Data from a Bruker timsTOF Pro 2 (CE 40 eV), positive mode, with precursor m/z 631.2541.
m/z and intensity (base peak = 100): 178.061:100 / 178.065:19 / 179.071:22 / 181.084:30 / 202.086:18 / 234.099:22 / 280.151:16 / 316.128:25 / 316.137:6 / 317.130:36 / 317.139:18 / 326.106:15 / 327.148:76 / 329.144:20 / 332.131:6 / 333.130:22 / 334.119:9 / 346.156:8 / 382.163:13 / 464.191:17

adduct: [2M+H]+
formula: C16H17N3O4
fragments: 316.128 C16H18N3O4+, 178.061 C8H8N3O2+
smiles: o1c(-c2ocnc2C)nnc1C(C)Oc1ccc(OCC)cc1
